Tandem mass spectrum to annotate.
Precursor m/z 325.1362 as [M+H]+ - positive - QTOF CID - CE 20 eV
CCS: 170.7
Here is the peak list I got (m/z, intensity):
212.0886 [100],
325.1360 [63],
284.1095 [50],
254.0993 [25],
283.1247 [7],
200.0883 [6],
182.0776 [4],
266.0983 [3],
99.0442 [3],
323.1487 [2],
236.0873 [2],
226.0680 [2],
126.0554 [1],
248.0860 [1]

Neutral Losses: C2H2O (ketene) to 283.1247
Formula: C16H18F2N2O3
Smiles: CC(=O)N1CC(C(=O)N2CCOC(c3ccc(F)c(F)c3)C2)C1
